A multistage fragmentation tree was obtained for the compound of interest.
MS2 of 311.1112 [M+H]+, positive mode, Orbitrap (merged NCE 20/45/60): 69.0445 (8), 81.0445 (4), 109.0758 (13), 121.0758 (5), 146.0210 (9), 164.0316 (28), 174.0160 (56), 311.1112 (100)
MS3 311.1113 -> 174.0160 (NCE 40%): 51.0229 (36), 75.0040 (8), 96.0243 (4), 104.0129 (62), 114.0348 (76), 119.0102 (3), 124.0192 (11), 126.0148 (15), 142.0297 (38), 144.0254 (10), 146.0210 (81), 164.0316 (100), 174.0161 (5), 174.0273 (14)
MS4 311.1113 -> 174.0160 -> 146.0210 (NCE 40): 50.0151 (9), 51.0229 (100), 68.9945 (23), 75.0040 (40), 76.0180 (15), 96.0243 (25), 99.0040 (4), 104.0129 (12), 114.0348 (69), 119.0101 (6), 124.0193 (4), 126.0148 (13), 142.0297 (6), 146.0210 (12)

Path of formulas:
C14H14F3N4O+ -(C7H11N3)-> C7H3F3NO+ -(CO)-> C6H3F3N+
- What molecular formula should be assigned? C14H13F3N4O
- In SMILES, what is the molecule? O=C(c1ccc(C(F)(F)F)nc1)N1CC(Cn2ccnc2)C1
